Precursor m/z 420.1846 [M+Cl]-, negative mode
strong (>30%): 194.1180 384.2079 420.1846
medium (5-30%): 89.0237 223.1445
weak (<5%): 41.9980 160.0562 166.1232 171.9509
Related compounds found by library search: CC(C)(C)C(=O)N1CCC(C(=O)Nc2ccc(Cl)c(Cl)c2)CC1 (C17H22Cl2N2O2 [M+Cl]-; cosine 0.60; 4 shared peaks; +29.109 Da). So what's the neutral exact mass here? 385.2166. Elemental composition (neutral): C22H28FN3O2. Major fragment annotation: 384.2079 C22H27FN3O2-, 223.1445 C12H19N2O2-, 194.1180 C11H16NO2-, 160.0562 C10H7FN-, 41.9980 CNO-. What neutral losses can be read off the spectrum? ClH (hydrogen chloride) to 384.2079. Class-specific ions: 41.9980 = cyanate. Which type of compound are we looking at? Organoheterocyclic compounds > Indoles and derivatives > Indoles. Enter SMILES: O=C(NC1CCCCCC1)C1CC(=O)N(CCc2c[nH]c3ccc(F)cc23)C1. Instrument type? Orbitrap ID-X. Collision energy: merged NCE 15/20/60.
